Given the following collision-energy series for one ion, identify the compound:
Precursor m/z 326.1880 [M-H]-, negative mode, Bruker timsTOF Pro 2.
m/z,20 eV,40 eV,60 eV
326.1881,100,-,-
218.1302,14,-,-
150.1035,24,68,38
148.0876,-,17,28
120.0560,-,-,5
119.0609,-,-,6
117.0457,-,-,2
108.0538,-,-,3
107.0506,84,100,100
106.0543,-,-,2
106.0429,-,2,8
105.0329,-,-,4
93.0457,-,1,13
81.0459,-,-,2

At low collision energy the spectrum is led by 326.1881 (C19H24N3O2-); at high energy, 107.0506 (C7H7O-) takes over.
Identify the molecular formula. C19H25N3O2. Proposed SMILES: CCC(Oc1ccccc1C)C(=O)N1CCCC(c2ncc[nH]2)C1.
